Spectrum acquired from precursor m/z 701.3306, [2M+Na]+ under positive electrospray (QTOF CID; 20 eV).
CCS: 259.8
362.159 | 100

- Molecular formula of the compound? C18H21N5O2
- Elemental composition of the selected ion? C36H42N10NaO4+
- Fragmentation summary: 362.159 C18H21N5NaO2+
